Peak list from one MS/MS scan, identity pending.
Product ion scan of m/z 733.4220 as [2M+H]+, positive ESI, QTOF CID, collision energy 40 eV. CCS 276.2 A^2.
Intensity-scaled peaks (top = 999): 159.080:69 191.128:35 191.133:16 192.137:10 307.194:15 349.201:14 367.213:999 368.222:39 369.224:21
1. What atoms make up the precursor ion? C42H53N8O4+
2. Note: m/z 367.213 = C21H27N4O2+
3. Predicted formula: C21H26N4O2
4. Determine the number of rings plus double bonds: 11
5. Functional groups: amide, benzene ring, piperidine, pyrazole
6. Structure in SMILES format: CC(=O)Nc1c[nH]nc1C1CCCN(C(=O)c2ccc3c(c2)CCCC3)C1
